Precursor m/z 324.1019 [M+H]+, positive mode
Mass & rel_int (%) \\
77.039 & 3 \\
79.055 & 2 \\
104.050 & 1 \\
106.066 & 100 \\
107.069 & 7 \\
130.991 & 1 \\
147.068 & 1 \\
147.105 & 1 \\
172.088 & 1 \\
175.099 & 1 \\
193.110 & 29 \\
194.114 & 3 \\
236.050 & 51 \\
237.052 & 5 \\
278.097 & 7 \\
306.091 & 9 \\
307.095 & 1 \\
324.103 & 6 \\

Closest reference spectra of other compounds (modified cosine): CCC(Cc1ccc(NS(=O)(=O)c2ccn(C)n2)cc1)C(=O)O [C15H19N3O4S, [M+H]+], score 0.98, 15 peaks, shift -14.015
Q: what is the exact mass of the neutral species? 323.0940
Provide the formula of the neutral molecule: C14H17N3O4S
Can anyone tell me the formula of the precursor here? C14H18N3O4S+
Peak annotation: 306.091 C14H16N3O3S+, 278.097 C13H16N3O2S+, 236.050 C10H10N3O2S+, 193.110 C11H15NO2+, 106.066 C7H8N+
Substructure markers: 77.039 = phenyl
Structure, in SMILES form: CCC(Cc1ccc(NS(=O)(=O)c2c[nH]cn2)cc1)C(=O)O
Instrument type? Bruker timsTOF Pro 2
Which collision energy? stepped 20/40/60 eV
Collision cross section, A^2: 170.4
